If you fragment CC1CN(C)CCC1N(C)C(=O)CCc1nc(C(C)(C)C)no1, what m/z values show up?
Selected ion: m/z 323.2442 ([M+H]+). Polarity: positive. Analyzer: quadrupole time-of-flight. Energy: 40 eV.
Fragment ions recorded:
69.0703 (2), 82.0657 (2), 83.0733 (4), 84.0812 (7), 110.0971 (3), 112.1128 (100), 323.2442 (3)
Collision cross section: 178.1
